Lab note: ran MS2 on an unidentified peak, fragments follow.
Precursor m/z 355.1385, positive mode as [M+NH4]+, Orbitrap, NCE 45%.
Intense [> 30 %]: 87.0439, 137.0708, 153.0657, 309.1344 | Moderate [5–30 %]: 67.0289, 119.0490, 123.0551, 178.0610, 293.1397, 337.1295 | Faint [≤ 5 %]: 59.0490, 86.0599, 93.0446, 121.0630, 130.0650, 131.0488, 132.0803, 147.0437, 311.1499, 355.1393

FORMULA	C16H14F3N3O2
SMILES	CC(C(=O)N1Cc2ccccc2C1)n1nc(C(F)(F)F)ccc1=O
